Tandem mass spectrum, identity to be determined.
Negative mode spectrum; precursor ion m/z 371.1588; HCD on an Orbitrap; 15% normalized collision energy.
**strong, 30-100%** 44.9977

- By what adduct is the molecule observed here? [M+HCOO]-
- Proposed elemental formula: C17H21F3N2O
- From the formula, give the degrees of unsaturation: 7
- Detected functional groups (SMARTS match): amide; secondary amine; benzene ring; piperidine; pyrrolidine; trifluoromethyl
- Enter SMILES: O=C(Cc1cccc(CC)c1)NCC12CNCC1(C(F)(F)F)C2
